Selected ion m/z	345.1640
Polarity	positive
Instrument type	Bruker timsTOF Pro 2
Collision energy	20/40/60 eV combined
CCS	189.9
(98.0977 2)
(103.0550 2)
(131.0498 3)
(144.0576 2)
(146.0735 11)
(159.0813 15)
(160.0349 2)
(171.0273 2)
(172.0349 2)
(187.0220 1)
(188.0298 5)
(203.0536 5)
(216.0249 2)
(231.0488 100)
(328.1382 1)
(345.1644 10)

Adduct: [M+H]+
Formula: C19H24N2O2S
Precursor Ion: C19H25N2O2S+
Fragments: 231.0488 C13H11O2S+; 203.0536 C12H11OS+; 188.0298 C11H8OS+
Smiles: COc1ccc(-c2cc(C(=O)N3CCC(N)CC3C)sc2C)cc1
